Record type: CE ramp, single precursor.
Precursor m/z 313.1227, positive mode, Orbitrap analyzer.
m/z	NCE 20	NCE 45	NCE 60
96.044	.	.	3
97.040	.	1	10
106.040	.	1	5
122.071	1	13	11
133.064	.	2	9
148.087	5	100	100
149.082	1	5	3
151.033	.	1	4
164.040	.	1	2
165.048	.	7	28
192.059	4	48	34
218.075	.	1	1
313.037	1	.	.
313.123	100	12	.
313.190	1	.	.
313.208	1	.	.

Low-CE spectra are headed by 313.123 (C15H17N6S+); high-CE spectra are headed by 148.087 (C8H10N3+).
Ion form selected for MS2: [M+H]+. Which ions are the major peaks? 192.059 C9H10N3S+, 148.087 C8H10N3+, 122.071 C6H8N3+. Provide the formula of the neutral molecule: C15H16N6S. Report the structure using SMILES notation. N1(c2ncccn2)CCN(c2ncnc3c(C)csc23)CC1. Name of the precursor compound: 2-(4-{7-methylthieno[3,2-d]pyrimidin-4-yl}piperazin-1-yl)pyrimidine.
